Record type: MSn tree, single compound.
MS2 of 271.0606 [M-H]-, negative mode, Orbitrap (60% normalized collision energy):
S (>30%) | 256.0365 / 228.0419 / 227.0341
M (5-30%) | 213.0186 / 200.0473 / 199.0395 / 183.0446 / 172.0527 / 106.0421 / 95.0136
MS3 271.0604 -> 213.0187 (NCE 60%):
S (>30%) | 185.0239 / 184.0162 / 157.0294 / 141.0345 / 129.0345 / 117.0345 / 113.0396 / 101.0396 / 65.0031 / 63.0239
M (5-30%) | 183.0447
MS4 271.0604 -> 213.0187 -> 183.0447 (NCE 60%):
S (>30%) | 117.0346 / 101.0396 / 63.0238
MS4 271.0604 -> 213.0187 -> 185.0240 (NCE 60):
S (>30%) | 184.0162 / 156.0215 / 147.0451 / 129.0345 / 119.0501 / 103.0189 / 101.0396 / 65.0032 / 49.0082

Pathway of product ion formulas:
C15H11O5- -(C3H6O)-> C12H5O4- -(CO)-> C11H5O3-
FORMULA	C15H12O5
CLASS	Benzopyrans / 1-benzopyrans
NAME	Griseoxanthone C
SMILES	Cc1cc(O)cc2oc3cc(OC)cc(O)c3c(=O)c12
